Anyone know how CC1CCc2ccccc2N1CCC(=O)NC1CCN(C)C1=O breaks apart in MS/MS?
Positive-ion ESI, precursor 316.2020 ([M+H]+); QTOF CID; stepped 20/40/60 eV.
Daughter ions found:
m/e	160.113	118.065	316.203	130.065	91.054	132.081	145.089	144.081	117.058
Intensity	999	229	193	115	76	68	62	31	27
assignment	C11H14N+	C8H8N+	C18H26N3O2+	C9H8N+	C7H7+	C9H10N+	C10H11N+	C10H10N+	C8H7N+
Ion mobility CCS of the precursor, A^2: 173.2
